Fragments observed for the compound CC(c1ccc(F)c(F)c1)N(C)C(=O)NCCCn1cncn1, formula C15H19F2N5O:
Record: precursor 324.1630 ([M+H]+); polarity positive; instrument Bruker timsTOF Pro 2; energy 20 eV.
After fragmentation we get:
<productMz>324.164 255.131 184.120 172.094 153.078 141.052 127.098 115.087 110.072</productMz>
<intensity>51 460 317 27 380 318 53 999 37</intensity>
<label>"C15H20F2N5O+" "C13H17F2N2O+" "C7H14N5O+" "C9H12F2N+" "C6H9N4O+" "C8H7F2+" "C5H11N4+" "C5H11N2O+" "C5H8N3+"</label>
